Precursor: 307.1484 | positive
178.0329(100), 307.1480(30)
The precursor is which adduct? [M+H]+. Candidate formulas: C11H17F3N6O (-1.5 ppm), C10H21F3N2O5 (+2.8 ppm), C16H22N2O2S (+3.0 ppm); 33 CHNOPSFCl formulas within 10 ppm. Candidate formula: C16H22N2O2S. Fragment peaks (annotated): 178.0329 C9H8NOS+. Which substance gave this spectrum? 6-{[4-(hydroxymethyl)-4-methylpiperidin-1-yl]methyl}-3-methyl-2,3-dihydro-1,3-benzothiazol-2-one. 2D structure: Cn1c(=O)sc2cc(CN3CCC(C)(CO)CC3)ccc21. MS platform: Bruker timsTOF Pro 2. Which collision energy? 20 eV. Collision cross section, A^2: 177.3.
